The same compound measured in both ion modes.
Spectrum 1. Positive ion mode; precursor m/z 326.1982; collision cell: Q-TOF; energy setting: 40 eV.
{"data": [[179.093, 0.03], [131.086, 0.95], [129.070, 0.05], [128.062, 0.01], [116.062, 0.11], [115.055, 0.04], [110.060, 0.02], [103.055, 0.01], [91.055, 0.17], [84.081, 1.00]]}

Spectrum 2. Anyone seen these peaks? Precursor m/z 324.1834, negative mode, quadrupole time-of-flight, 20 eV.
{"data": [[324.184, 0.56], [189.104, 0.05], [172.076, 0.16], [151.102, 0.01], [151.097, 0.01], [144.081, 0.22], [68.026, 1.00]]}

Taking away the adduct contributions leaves 325.1909 from 326.1982 as [M+H]+; 325.1907 from 324.1834 as [M-H]-.
FORMULA: C18H23N5O
FRAGMENTS: from the [M-H]- precursor, 189.104 C11H13N2O-; 172.076 C11H10NO-; 144.081 C10H10N-; 68.026 C2H2N3-
SMILES: O=C(NCc1ccc(C2CC2)cc1)N1CCCC(n2cncn2)C1
NAME: N-[(4-cyclopropylphenyl)methyl]-3-(1H-1,2,4-triazol-1-yl)piperidine-1-carboxamide
